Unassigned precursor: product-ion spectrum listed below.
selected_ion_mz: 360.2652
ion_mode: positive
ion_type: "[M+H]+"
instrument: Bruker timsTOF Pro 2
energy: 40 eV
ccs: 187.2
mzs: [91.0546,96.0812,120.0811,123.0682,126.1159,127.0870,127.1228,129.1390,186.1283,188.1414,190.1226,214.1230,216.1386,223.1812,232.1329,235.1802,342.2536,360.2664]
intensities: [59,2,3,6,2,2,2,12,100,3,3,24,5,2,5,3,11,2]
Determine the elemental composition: C21H33N3O2. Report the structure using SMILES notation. CCN1CCCN(C(=O)CC2(O)CCCN(Cc3ccccc3)C2)CC1.
